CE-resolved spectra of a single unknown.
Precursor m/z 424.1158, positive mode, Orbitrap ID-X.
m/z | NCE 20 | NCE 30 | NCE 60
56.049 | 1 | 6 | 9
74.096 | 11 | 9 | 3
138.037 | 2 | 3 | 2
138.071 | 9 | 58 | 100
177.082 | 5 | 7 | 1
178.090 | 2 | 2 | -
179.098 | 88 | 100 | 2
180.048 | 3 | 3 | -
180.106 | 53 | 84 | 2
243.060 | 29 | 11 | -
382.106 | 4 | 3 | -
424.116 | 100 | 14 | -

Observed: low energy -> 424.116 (C19H23FN3O3S2+) base peak; high energy -> 138.071 (C8H9FN+) base peak.
1. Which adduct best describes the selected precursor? [M+H]+
2. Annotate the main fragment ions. 243.060 C10H12FN2O2S+; 179.098 C10H12FN2+; 138.071 C8H9FN+; 74.096 C4H12N+
3. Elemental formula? C19H22FN3O3S2
4. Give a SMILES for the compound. CC(=O)N1CCc2sc(S(=O)(=O)N3CCN(c4ccccc4F)CC3)cc2C1
5. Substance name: 1-(2-{[4-(2-FLUOROPHENYL)PIPERAZIN-1-YL]SULFONYL}-4H,5H,6H,7H-THIENO[3,2-C]PYRIDIN-5-YL)ETHAN-1-ONE
